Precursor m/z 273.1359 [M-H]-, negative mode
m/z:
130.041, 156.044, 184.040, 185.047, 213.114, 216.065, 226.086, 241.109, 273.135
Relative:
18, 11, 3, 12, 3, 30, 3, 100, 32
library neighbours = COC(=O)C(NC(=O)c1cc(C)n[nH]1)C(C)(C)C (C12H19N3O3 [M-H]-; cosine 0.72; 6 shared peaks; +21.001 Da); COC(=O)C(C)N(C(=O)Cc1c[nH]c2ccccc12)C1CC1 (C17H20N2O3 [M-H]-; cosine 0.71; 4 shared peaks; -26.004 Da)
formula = C14H18N4O2
precursor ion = C14H17N4O2-
fragments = 241.109 C13H13N4O-, 216.065 C10H8N4O2-, 185.047 C9H5N4O-, 130.041 C7H4N3-
smiles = COC(=O)C(Nc1ccc2nccnc2n1)C(C)(C)C
instrument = Bruker timsTOF Pro 2
collision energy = 20/40/60 eV combined
ccs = 165.3
